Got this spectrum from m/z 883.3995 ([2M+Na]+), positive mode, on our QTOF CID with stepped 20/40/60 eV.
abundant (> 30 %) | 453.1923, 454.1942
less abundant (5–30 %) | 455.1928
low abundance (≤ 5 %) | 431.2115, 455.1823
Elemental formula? C22H30N4O3S.
